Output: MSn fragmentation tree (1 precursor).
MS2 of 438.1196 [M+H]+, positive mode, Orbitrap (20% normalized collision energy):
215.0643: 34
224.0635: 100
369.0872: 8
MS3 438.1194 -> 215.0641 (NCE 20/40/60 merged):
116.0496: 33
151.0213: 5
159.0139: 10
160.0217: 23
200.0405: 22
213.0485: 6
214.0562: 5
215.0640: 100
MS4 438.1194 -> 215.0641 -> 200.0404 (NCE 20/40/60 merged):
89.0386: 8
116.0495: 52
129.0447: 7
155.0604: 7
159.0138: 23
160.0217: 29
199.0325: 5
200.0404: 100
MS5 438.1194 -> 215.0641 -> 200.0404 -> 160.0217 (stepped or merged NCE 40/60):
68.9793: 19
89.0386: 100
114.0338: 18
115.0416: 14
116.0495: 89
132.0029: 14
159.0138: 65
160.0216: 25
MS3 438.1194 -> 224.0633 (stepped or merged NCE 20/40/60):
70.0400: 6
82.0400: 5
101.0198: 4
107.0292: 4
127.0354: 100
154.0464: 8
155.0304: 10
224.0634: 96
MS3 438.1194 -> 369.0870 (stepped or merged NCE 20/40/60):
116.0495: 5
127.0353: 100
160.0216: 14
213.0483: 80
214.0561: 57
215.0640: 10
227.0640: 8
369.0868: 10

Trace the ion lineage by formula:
C22H18F2N5OS+ -(C10H7F2N3O)-> C12H11N2S+ -(CH3)-> C11H8N2S+ -(C2H2N)-> C9H6NS+
C22H18F2N5OS+ -(C12H10N2S)-> C10H8F2N3O+
C22H18F2N5OS+ -(C2H3N3)-> C20H15F2N2OS+
- Best-fit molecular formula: C22H17F2N5OS
- Compound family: Phenylpropanes
- What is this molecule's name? Ravuconazole
- 2D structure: CC(c1nc(-c2ccc(C#N)cc2)cs1)C(O)(Cn1cncn1)c1ccc(F)cc1F
